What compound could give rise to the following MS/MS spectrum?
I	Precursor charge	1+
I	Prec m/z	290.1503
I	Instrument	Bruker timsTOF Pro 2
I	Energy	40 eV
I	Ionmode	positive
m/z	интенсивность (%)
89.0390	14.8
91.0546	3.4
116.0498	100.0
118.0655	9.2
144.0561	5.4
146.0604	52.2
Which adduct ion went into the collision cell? [M+H]+
What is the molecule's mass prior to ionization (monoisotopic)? 289.1426
Assign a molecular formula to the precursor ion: C15H20N3O3+
Dominant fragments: 146.0604 C9H8NO+; 118.0655 C8H8N+; 116.0498 C8H6N+; 91.0546 C7H7+; 89.0390 C7H5+
Give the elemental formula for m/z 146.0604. C9H8NO+
Proposed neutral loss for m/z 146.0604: C6H12N2O2
Which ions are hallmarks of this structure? 91.0546 = benzyl/tropylium
What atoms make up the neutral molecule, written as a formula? C15H19N3O3
How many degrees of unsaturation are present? 8
Functional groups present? amide; alcohol; methoxy; tertiary amine; nitrile; benzene ring; piperidine
What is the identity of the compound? 1-[(5-cyano-2-methoxyphenyl)methyl]-3-hydroxypiperidine-3-carboxamide
SMILES: COc1ccc(C#N)cc1CN1CCCC(O)(C(N)=O)C1
